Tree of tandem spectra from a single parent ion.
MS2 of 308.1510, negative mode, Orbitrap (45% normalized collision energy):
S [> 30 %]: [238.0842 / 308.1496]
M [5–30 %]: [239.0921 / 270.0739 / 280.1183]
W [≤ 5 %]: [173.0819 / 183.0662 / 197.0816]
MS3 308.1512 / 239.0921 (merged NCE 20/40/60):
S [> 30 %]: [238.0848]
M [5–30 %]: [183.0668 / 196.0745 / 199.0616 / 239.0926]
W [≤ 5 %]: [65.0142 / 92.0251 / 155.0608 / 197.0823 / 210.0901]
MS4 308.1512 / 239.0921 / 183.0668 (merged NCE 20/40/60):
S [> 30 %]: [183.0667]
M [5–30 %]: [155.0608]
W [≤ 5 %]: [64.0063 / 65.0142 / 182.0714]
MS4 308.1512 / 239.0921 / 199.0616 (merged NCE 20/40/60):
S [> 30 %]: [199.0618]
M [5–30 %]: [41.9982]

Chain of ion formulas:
C17H18N5O-, minus C4H7N gives C13H11N4O-, minus C3H4O gives C10H7N4-
C17H18N5O-, minus C4H7N gives C13H11N4O-, minus C3H4 gives C10H7N4O-
ADDUCT	[M-H]-
FORMULA	C17H19N5O
SMILES	Cc1cccc(-c2nc3nc(CN4CCCC4)cc(=O)n3[nH]2)c1
NAME	2-(3-METHYLPHENYL)-5-[(PYRROLIDIN-1-YL)METHYL]-4H,7H-[1,2,4]TRIAZOLO[1,5-A]PYRIMIDIN-7-ONE
